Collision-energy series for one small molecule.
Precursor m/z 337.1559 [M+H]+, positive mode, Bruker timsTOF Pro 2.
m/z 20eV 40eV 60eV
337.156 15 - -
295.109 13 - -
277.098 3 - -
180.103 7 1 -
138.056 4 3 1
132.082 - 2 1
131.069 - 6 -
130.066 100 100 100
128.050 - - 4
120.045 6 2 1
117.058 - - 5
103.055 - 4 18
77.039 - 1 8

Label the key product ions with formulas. 295.109 C17H15N2O3+, 130.066 C9H8N+, 103.055 C8H7+. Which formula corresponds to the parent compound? C20H20N2O3. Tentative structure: C(C(=O)Nc1ccc(C(=O)OCCC)cc1)c1c[nH]c2ccccc12.
